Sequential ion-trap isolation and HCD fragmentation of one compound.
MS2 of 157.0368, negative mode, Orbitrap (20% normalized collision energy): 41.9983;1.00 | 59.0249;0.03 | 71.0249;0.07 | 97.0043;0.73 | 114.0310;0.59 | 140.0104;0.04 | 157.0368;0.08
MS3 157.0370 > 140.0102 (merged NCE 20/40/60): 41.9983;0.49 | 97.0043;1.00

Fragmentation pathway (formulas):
C4H5N4O3- -(H3N)-> C4H2N3O3-
{"adduct": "[M-H]-", "formula": "C4H6N4O3", "smiles": "NC(=O)NC1NC(=O)NC1=O", "name": "allantoin", "reported_from": "Aristolochia mollissima, Aristolochia kaempferi, Solanum lycopersicum, Rhinacanthus nasutus and others"}
